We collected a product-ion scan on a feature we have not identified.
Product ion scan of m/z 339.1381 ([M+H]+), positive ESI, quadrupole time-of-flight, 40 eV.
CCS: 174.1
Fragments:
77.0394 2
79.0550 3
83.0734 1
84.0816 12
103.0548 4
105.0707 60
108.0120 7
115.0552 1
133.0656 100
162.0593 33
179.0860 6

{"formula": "C16H22N2O4S", "smiles": "CS(=O)(=O)N1CCC(NC(=O)C2COc3ccccc3C2)CC1"}
